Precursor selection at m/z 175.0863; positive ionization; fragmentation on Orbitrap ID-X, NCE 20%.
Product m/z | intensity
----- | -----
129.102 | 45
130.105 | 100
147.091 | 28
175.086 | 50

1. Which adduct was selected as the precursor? [M+H-2H2O]+
2. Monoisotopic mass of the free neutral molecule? 210.1004
3. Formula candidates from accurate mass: C8H16F2N2S (-0.3 ppm), C10H14N2O3 (-1.4 ppm), C5H15ClN6O (+2.7 ppm)
4. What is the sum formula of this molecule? C10H14N2O3
5. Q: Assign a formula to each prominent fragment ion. 147.091 C9H11N2+
6. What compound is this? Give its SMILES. Cn1cc(C(=O)O)c(C2CCOCC2)n1
7. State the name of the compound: 1-methyl-3-(oxan-4-yl)-1H-pyrazole-4-carboxylic acid
